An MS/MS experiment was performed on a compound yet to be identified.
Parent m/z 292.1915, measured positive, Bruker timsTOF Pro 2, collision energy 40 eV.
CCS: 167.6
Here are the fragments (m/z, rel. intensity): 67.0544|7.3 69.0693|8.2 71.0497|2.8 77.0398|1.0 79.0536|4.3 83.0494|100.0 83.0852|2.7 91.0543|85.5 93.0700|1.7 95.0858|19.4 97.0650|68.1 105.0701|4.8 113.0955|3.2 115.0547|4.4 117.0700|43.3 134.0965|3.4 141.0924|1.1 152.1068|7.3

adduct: [M+H]+
neutral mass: 291.1834
formula: C17H25NO3
rdbe: 6
smiles: CC(C(=O)NC(CO)Cc1ccccc1)C1CCOCC1
